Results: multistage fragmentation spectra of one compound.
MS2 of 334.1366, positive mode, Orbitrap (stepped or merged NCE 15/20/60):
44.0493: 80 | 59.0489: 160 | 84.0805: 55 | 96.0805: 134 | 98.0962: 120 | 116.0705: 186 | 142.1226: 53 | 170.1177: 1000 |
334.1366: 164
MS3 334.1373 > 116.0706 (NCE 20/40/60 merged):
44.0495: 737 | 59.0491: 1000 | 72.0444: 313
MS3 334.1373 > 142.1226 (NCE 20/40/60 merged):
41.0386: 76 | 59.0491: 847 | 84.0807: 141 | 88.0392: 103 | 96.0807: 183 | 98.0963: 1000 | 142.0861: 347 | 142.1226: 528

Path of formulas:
C14H19F3N3O3+ -(C9H9F3N2O)-> C5H10NO2+
C14H19F3N3O3+ -(C6H3F3N2O2)-> C8H16NO+
So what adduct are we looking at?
[M+H]+
Molecular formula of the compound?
C14H18F3N3O3
Molecular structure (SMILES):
CCOCC(=O)N1CCC(Oc2nccc(C(F)(F)F)n2)CC1
